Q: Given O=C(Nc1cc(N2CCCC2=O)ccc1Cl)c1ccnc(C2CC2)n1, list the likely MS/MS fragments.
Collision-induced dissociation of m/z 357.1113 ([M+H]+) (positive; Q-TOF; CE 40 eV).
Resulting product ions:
strong (>30%): 119.061 [C7H7N2+]
medium (5-30%): 339.101 [C18H16ClN4O+] 92.050 [C6H6N+]
weak (<5%): 237.043 [C11H10ClN2O2+] 209.048 [C10H10ClN2O+] 194.037 [C10H9ClNO+]
